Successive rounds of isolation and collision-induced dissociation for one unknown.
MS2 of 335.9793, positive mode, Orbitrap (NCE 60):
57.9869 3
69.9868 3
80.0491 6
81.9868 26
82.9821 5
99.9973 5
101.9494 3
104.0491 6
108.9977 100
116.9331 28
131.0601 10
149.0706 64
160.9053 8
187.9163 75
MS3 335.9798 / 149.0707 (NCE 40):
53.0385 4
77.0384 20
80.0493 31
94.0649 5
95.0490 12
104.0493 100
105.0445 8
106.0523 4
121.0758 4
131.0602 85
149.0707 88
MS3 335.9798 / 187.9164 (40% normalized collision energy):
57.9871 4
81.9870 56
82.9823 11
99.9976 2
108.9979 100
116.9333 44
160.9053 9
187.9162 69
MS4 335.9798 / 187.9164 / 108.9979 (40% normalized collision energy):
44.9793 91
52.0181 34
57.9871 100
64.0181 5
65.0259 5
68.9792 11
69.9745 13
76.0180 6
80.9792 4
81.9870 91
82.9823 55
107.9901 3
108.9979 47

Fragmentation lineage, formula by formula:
C13H11BrN3OS+, minus C5H2BrNS gives C8H9N2O+
C13H11BrN3OS+, minus C8H8N2O gives C5H3BrNS+, minus Br gives C5H3NS+
adduct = [M+H]+
formula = C13H10BrN3OS
smiles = O=c1c(C#N)c(C)cc(C)n1N=Cc1ccc(Br)s1
